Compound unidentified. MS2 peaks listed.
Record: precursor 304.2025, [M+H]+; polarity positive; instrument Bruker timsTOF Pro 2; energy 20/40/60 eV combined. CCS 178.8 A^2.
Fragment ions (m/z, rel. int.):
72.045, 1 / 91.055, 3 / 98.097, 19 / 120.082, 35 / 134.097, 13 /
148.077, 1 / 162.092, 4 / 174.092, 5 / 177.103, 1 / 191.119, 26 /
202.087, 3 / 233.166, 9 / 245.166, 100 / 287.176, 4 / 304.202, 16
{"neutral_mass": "303.1947", "fragments": "245.166 C15H21N2O+, 233.166 C14H21N2O+, 191.119 C11H15N2O+, 174.092 C11H12NO+, 162.092 C10H12NO+, 134.097 C9H12N+, 120.082 C8H10N+, 98.097 C6H12N+", "formula": "C17H25N3O2", "rdbe": "7", "smiles": "N(CCC(N)=O)(CC(=O)NC1CCCC1)c1cccc(C)c1"}
